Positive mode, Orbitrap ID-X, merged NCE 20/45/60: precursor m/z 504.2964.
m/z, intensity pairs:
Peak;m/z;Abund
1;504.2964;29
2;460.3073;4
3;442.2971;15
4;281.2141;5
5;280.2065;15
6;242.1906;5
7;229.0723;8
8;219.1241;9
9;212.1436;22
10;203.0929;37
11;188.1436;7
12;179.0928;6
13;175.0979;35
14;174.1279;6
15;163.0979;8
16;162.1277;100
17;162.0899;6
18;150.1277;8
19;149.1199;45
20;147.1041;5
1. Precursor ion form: [M+H]+
2. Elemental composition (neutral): C29H37N5O3
3. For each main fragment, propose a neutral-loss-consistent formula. 203.0929 C10H11N4O+; 162.1277 C11H16N+; 149.1199 C10H15N+
